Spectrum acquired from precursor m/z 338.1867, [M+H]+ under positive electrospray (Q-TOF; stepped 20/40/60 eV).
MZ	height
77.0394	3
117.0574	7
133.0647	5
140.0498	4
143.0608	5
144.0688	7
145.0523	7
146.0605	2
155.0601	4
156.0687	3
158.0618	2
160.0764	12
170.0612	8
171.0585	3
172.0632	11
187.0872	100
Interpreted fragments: 187.0872 C11H11N2O+; 172.0632 C10H8N2O+; 170.0612 C11H8NO+. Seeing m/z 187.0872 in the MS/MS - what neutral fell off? C9H13NO. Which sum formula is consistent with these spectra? C20H23N3O2. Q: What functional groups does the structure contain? methoxy; secondary amine; benzene ring; pyrazole. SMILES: COc1ccc(CCNCc2c[nH]nc2-c2ccc(OC)cc2)cc1.
